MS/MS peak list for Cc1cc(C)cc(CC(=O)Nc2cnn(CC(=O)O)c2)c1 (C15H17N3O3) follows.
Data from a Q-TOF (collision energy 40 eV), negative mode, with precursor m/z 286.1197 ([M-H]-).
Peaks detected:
m/e        height     ion
--------------------------------
119.086    100        C9H11-
122.035    2          C5H4N3O-
145.066    80         C10H9O-
CCS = 169.2
